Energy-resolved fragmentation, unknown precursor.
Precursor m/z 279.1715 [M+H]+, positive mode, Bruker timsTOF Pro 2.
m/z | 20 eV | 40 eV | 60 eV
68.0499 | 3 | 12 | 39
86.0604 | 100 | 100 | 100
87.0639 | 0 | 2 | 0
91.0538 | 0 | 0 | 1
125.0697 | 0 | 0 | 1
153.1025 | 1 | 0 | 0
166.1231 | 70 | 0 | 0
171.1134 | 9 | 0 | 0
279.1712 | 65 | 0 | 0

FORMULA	C15H22N2O3
NAME	4-hydroxy-N-[2-(4-methylphenoxy)propyl]pyrrolidine-2-carboxamide
SMILES	Cc1ccc(OC(C)CNC(=O)C2CC(O)CN2)cc1
